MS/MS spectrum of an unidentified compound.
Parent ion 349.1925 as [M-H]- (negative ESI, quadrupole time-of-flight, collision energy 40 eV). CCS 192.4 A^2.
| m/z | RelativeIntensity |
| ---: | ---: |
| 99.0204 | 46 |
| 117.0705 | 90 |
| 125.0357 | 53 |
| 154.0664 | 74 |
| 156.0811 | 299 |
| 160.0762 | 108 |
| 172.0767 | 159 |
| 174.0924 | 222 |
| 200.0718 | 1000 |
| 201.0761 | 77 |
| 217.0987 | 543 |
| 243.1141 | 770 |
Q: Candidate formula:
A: C22H26N2O2
Q: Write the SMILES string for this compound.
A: c1ccccc1C(C)C(C)NC(=O)CNC(=O)c1ccc2c(c1)CCC2
